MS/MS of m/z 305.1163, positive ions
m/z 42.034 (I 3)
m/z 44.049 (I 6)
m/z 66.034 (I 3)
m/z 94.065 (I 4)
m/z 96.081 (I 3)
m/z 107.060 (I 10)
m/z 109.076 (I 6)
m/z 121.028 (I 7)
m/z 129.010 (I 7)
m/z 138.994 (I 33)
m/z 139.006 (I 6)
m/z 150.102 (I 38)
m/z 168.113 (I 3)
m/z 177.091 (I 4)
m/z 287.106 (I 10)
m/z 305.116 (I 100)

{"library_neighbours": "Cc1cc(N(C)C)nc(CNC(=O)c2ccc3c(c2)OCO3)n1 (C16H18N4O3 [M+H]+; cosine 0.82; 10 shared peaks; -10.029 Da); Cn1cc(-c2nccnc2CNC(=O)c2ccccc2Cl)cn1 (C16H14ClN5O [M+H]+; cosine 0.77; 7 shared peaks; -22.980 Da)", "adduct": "[M+H]+", "neutral_mass": "304.1091", "formula": "C15H17ClN4O", "precursor_ion": "C15H18ClN4O+", "smiles": "Cc1cc(N(C)C)nc(CNC(=O)c2cccc(Cl)c2)n1", "instrument": "Orbitrap ID-X", "collision_energy": "NCE 20/45/60 merged"}
